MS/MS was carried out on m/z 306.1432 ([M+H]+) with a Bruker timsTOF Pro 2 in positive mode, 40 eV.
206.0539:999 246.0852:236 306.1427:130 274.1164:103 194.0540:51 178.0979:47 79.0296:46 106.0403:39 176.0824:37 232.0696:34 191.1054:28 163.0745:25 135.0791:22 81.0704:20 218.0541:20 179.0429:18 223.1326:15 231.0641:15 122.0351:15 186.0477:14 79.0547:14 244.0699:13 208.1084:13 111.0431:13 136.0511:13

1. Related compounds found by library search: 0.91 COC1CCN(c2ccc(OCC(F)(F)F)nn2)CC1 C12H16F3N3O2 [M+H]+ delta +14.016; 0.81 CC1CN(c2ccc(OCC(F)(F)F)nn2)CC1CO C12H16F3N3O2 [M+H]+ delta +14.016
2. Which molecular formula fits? C13H18F3N3O2
3. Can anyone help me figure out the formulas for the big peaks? 274.1164 C12H15F3N3O+, 246.0852 C10H11F3N3O+, 206.0539 C7H7F3N3O+, 194.0540 C6H7F3N3O+, 178.0979 C9H12N3O+, 176.0824 C9H10N3O+, 106.0403 C5H4N3+, 79.0296 C4H3N2+
4. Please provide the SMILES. COCC1(C)CCN(c2ccc(OCC(F)(F)F)nn2)C1
